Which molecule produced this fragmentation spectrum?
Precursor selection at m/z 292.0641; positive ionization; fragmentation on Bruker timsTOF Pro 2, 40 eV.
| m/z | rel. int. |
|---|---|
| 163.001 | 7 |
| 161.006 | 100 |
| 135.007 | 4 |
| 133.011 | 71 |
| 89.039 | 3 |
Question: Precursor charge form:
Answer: [M+H]+
Question: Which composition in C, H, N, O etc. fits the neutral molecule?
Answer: C14H13NO4S
Question: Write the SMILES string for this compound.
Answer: O=C(O)C1COCCN1C(=O)c1ccc2sccc2c1
Question: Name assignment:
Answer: 4-(1-benzothiophene-5-carbonyl)morpholine-3-carboxylic acid
